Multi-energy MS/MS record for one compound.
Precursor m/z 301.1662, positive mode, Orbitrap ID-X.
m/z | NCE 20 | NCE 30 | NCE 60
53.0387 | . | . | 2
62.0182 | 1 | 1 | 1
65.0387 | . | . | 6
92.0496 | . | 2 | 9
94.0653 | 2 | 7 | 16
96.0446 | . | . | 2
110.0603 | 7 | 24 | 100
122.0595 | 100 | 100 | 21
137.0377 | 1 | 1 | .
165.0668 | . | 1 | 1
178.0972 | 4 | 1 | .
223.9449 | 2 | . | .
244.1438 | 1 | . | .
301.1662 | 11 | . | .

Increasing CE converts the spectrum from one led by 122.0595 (C7H8NO+) to one led by 110.0603 (C6H8NO+).
- Give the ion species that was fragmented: [M+H]+
- Fragment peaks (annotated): 122.0595 C7H8NO+, 110.0603 C6H8NO+, 94.0653 C6H8N+
- Molecular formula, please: C16H20N4O2
- Deduced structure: C1CCCc2c(C(=O)N(C)Cc3cccnc3OC)n[nH]c21
- Annotated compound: N-[(2-METHOXYPYRIDIN-3-YL)METHYL]-N-METHYL-4,5,6,7-TETRAHYDRO-1H-INDAZOLE-3-CARBOXAMIDE
